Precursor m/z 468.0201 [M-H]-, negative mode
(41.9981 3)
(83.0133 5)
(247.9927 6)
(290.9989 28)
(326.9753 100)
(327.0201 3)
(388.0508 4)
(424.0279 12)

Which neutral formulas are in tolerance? C18H9ClFN9O2S (+0.3 ppm), C19H17Cl2N3O5S (+1.7 ppm), C24H9F5NO2P (-3.7 ppm), C17H7N7O10 (+4.1 ppm); 209 CHNOPSFCl formulas within 5 ppm. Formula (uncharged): C19H17Cl2N3O5S. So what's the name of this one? dicloxacillin. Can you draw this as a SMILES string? Cc1onc(-c2c(Cl)cccc2Cl)c1C(=O)NC1C(=O)N2C1SC(C)(C)C2C(=O)O. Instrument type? Orbitrap ID-X. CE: merged NCE 15/20/60.
